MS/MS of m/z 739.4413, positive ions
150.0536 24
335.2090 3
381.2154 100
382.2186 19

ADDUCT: [2M+Na]+
NEUTRAL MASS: 358.2256
FORMULA: C21H30N2O3
FRAGMENTS: 381.2154 C21H30N2NaO3+; 150.0536 C6H9NNaO2+
SMILES: Cc1ccc(CCC2CCN(C(=O)CN3CCCC3C(=O)O)CC2)cc1
INSTRUMENT: Bruker timsTOF Pro 2
COLLISION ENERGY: 60 eV
CCS: 284.9
